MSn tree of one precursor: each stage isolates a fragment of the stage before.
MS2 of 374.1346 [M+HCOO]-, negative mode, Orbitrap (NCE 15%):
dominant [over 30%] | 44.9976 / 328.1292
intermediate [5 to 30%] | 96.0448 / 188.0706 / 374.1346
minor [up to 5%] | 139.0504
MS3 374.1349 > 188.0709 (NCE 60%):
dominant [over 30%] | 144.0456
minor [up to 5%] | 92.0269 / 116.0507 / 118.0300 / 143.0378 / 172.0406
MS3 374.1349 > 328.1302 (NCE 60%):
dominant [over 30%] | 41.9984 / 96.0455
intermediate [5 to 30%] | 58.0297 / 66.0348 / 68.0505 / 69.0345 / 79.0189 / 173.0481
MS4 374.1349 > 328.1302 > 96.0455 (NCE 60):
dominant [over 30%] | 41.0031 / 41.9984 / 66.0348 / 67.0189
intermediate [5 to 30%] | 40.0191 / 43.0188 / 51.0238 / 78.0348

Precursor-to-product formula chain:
C18H20N3O6- -(C7H10N2O4)-> C11H10NO2-
C18H20N3O6- -(CH2O2)-> C17H18N3O4- -(C12H12N2O3)-> C5H6NO-
Formula	C17H19N3O4
Smiles	COc1cccc(N2CC(NC(=O)NCc3ccco3)CC2=O)c1
